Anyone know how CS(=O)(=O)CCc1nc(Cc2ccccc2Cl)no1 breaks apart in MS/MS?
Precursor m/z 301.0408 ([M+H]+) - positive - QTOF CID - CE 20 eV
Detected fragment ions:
msms = [
    (125.016,46),
    (167.038,26),
    (221.048,100),
    (301.042,8)
]
CCS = 160.7
